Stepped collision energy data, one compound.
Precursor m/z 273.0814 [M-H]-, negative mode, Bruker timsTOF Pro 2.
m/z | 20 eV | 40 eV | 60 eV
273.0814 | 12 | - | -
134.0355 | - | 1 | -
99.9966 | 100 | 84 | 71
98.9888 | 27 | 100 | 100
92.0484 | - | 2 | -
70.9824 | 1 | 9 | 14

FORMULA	C13H14N4OS
SMILES	c1cccc(N2CCCC(Sc3nnc[nH]3)C2=O)c1
